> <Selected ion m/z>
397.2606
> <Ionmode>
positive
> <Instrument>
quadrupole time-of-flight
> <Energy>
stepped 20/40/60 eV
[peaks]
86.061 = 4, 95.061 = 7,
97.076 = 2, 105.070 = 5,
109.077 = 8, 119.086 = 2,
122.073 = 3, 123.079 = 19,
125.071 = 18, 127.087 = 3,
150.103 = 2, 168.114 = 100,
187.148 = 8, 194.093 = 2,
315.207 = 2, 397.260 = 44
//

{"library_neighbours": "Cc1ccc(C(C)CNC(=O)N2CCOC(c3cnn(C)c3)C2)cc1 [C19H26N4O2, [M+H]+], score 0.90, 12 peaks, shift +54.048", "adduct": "[M+H]+", "candidate_formulas": "C17H38Cl2N6 (-0.4 ppm), C23H32N4O2 (+2.0 ppm), C21H37N2O3P (-2.2 ppm), C12H32N10O5 (-6.0 ppm), C19H28N10 (+8.8 ppm); 43 CHNOPSFCl formulas within 10 ppm", "formula": "C23H32N4O2", "smiles": "C1CCCCC1c1ccc(CCNC(=O)N2CCOC(c3cnn(C)c3)C2)cc1"}
